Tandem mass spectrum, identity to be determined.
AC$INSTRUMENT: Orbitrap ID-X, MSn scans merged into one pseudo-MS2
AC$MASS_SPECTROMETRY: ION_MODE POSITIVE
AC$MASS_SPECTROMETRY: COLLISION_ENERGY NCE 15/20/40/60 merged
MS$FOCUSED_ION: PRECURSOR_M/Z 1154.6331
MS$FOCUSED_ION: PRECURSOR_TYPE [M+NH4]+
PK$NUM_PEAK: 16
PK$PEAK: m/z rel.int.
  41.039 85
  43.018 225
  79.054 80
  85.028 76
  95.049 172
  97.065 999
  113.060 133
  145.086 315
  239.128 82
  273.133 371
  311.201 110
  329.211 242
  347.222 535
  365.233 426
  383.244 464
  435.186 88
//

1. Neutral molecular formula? C55H92O24
2. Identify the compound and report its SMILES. COC1CC(OC2CCC3(C)C(=CCC4(O)C3C(O)C(O)C3(C)C(C(C)O)CCC43O)C2)OC(C)C1OC1CC(OC)C(OC2CC(OC)C(OC3OC(C)C(OC4OC(CO)C(O)C(O)C4O)C(OC)C3O)C(C)O2)C(C)O1
3. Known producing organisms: Hoya carnosa
